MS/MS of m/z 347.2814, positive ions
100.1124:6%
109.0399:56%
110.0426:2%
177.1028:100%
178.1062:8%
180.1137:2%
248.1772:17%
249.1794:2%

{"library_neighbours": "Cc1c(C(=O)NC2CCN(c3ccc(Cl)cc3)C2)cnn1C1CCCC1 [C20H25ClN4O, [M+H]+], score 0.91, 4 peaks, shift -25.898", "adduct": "[M+H]+", "candidate_formulas": "C20H34N4O (+2.5 ppm), C20H42S2 (+3.8 ppm), C13H31FN10 (+6.9 ppm); 8 CHNOPSFCl formulas within 10 ppm", "formula": "C20H34N4O", "smiles": "Cc1c(C(=O)NCC(C)(C)N2CCCC(C)C2)cnn1C1CCCC1", "instrument": "Bruker timsTOF Pro 2", "collision_energy": "40 eV", "ccs": "194.7"}
